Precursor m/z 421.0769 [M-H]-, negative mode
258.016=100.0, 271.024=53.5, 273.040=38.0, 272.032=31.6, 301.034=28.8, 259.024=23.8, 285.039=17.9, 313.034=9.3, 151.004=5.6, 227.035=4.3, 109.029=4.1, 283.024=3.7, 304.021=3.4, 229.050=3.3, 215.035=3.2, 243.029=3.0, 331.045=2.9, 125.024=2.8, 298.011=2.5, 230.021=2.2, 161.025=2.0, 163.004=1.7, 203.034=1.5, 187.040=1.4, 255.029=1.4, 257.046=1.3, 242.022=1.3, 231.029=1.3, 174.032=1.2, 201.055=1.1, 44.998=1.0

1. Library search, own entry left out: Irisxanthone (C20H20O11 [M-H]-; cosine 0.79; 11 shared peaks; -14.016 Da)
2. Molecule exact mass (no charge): 422.0849
3. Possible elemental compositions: C13H25ClFN2O6PS (-0.4 ppm), C19H18O11 (-1.7 ppm), C13H23ClO13 (+3.5 ppm), C16H19FO12 (-4.4 ppm); 143 CHNOPSFCl formulas within 5 ppm
4. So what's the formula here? C19H18O11
5. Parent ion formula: C19H17O11-
6. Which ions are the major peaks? 273.040 C14H9O6-; 271.024 C14H7O6-; 258.016 C13H6O6-
7. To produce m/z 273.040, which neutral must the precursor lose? C5H8O5
8. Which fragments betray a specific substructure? 151.004 = flavonoid A-ring RDA ion (1,3A-)
9. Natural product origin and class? Shikimates and Phenylpropanoids / Xanthones
10. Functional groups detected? phenol; alcohol; benzene ring
11. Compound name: Isomangiferin
12. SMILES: O=c1c2cc(O)c(O)cc2oc2c(C3OC(CO)C(O)C(O)C3O)c(O)cc(O)c12
13. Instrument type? Orbitrap ID-X
14. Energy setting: NCE 60
